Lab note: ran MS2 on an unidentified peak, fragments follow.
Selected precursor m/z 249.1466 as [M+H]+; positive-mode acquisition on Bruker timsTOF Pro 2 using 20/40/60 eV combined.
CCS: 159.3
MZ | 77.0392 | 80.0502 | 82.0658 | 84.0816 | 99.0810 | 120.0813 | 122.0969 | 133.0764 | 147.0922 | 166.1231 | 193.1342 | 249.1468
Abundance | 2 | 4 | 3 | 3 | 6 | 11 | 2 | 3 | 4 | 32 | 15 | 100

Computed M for [M+H]+: 249.1466 - 1.0073 = 248.1393
Within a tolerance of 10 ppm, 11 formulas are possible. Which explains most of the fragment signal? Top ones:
C8H17FN6O2 -1.5 ppm, 72%
C11H16N6O +3.1 ppm, 92%
C9H21N4O2P -3.6 ppm, 38%
Most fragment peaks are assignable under C11H16N6O, so it is kept (+3.1 ppm, RDBE 7).
Peak-by-peak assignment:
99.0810 C6H11O+, loss of C5H6N6
84.0816 C5H10N+, loss of C6H7N5O
80.0502 C5H6N+, loss of C6H11N5O
Structure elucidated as C(C)OCC1CCN(c2ccc3nnnn3n2)C1; its formula is C11H16N6O.
